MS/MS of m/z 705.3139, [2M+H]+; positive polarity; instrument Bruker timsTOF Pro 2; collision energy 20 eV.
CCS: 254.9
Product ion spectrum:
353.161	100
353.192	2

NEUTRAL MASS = 352.1535
FORMULA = C19H20N4O3
